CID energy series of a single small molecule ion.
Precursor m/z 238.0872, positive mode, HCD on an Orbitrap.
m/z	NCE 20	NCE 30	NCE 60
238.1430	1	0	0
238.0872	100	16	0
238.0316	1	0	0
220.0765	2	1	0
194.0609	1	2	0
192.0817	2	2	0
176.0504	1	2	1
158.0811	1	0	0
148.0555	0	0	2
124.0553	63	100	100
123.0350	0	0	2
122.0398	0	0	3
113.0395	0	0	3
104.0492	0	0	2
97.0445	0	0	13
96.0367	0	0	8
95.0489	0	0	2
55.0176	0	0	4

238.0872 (C12H13FNO3+) is most intense at low collision energy but is overtaken by 124.0553 (C7H7FN+) at high collision energy.
{"adduct": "[M+H]+", "fragments": "124.0553 C7H7FN+, 97.0445 C6H6F+", "formula": "C12H12FNO3", "smiles": "O=C(O)C1CCC(=O)N(c2cccc(F)c2)C1"}
